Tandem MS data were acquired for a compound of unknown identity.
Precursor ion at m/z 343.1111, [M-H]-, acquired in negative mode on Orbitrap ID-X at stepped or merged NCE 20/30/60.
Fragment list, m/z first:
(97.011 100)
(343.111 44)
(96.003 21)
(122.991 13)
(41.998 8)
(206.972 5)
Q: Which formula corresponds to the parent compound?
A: C18H20N2O3S
Q: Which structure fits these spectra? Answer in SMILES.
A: COc1ccc(N2CC(CNC(=O)Cc3cccs3)CC2=O)cc1
